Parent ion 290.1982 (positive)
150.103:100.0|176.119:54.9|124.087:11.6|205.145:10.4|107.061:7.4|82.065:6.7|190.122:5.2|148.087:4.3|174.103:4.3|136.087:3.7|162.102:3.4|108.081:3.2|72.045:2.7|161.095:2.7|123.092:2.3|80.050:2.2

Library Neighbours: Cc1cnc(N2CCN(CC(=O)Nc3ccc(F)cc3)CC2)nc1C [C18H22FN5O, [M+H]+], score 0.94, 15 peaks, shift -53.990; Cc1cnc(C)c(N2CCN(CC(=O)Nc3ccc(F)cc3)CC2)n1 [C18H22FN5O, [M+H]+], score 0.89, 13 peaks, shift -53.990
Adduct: [M+H]+
Candidate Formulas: C15H23N5O (+2.3 ppm), C13H28N3O2P (-3.4 ppm), C10H23F4N5 (+6.8 ppm), C12H27N5OS (-9.4 ppm); 8 CHNOPSFCl formulas within 10 ppm
Formula: C15H23N5O
Precursor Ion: C15H24N5O+
Smiles: C=CCNC(=O)CN1CCN(c2ncc(C)c(C)n2)CC1
Instrument: Bruker timsTOF Pro 2
Collision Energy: 40 eV
Ccs: 176.8
